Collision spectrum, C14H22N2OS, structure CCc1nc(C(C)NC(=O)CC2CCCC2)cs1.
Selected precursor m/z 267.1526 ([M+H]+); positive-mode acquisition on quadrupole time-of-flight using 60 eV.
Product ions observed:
# +++ (above 30% of base peak)
85.0106 125.0298 140.0533
# ++ (5-30%)
80.0494 84.0026 124.0220
# + (below 5%)
83.0853 97.0105 106.0652 110.0061 112.0217
